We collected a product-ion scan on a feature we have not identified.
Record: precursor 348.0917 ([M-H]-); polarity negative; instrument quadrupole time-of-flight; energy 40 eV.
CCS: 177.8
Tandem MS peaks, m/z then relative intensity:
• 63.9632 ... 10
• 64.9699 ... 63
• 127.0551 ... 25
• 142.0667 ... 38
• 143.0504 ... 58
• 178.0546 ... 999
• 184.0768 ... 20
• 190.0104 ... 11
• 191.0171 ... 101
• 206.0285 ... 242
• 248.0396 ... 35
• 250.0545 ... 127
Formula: C17H19NO5S
Groups: carboxylic acid, sulfonamide, benzene ring
Smiles: O=C(O)c1cc(S(=O)(=O)NCCOC2CCC2)cc2ccccc12
